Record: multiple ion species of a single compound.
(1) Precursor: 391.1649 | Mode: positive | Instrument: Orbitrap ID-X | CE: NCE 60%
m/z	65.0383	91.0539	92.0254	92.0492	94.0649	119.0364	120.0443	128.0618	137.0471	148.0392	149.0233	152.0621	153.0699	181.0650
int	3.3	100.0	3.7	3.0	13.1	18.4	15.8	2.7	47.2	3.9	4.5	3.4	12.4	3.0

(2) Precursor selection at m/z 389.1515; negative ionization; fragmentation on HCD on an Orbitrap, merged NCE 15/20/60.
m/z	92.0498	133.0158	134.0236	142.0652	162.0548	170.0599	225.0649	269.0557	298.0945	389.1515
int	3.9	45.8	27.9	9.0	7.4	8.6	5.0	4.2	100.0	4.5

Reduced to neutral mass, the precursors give 390.1576 from 391.1649 as [M+H]+; 390.1588 from 389.1515 as [M-H]-.
Q: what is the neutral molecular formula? C23H22N2O4. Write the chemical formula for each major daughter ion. from the [M+H]+ precursor, 137.0471 C7H7NO2+, 120.0443 C7H6NO+, 119.0364 C7H5NO+, 94.0649 C6H8N+, 91.0539 C7H7+. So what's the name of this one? 2-{2-[4-(benzyloxy)-3-ethoxybenzylidene]hydrazino}benzoic acid. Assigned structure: CCOc1cc(C=NNc2ccccc2C(=O)O)ccc1OCc1ccccc1.
